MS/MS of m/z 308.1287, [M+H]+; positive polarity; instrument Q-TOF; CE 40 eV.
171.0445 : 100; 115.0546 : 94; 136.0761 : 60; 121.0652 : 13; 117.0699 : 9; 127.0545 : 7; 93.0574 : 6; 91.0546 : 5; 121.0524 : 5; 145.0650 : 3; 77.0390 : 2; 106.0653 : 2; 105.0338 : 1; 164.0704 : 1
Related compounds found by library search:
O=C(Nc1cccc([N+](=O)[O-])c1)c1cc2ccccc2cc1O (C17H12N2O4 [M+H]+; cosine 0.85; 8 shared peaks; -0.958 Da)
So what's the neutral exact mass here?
307.1208
What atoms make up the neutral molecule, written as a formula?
C19H17NO3
Molecule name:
N-(4-methoxy-2-methylphenyl)-5-phenylfuran-2-carboxamide
SMILES:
c1(-c2ccc(C(=O)Nc3ccc(OC)cc3C)o2)ccccc1
